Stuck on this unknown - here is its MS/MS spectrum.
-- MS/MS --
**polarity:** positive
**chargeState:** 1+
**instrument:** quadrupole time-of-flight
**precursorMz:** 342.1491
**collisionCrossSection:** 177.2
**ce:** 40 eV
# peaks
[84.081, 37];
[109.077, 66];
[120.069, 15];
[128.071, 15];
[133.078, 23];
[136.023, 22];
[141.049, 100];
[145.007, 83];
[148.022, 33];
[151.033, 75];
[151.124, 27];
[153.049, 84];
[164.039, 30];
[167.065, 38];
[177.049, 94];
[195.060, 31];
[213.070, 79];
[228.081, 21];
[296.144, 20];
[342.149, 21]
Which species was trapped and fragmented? [M+H]+
Neutral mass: 341.1409
Identify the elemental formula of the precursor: C15H24N3O4S+
Peak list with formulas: 153.049 C7H9N2S+, 145.007 C4H5N2O2S+, 141.049 C6H9N2S+
Calculated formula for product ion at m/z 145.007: C4H5N2O2S+
What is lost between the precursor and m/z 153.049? C8H15NO4
Structurally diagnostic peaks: 84.081 = tetrahydropyridinium (piperidine type)
What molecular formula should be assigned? C15H23N3O4S
RDBE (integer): 6
What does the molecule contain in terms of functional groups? carboxylic acid; sulfonamide; piperidine; pyrazole
Output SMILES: Cn1cc(S(=O)(=O)N2CCCC(C(=O)O)C2)c(C2CCCC2)n1
